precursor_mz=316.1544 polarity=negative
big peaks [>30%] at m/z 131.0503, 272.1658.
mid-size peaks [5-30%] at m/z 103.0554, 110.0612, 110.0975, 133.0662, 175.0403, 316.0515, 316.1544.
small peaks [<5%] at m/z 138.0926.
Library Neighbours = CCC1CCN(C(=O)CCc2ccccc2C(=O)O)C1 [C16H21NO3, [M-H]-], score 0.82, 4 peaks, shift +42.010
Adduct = [M-H]-
Formula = C18H23NO4
Fragments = 272.1658 C17H22NO2-, 175.0403 C10H7O3-, 138.0926 C8H12NO-, 133.0662 C9H9O-, 131.0503 C9H7O-, 110.0975 C7H12N-, 110.0612 C6H8NO-, 103.0554 C8H7-
Smiles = O=C(O)C(CC(=O)N1CCC2(CCOCC2)C1)c1ccccc1
Instrument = Orbitrap ID-X, MSn scans merged into one pseudo-MS2
Collision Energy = stepped or merged NCE 20/30/40/60
